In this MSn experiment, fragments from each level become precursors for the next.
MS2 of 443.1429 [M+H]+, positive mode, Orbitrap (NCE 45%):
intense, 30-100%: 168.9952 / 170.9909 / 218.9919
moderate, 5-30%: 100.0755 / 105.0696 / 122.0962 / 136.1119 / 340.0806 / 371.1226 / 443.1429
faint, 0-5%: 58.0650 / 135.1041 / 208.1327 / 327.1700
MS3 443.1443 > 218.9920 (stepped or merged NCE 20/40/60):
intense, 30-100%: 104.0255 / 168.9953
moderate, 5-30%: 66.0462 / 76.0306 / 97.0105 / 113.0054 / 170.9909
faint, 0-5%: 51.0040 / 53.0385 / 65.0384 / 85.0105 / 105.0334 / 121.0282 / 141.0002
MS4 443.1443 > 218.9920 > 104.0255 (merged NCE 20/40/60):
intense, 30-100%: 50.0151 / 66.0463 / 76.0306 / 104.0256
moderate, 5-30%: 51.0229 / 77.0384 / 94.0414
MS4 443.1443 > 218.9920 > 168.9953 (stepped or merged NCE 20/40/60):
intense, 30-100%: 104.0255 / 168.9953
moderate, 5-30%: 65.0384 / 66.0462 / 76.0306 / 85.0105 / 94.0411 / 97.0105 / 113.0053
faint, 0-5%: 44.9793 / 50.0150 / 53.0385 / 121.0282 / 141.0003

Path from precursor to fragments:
C20H25F2N2O5S+ -(C12H20N2O2)-> C8H5F2O3S+ -(CHF2O2S)-> C7H4O+
C20H25F2N2O5S+ -(C12H20N2O2)-> C8H5F2O3S+ -(CF2)-> C7H5O3S+
Which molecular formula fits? C20H24F2N2O5S. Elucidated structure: O=C1C(C)OC2(CC3CCC(C2)N3C(=O)c2ccccc2S(=O)(=O)C(F)F)CN1C.
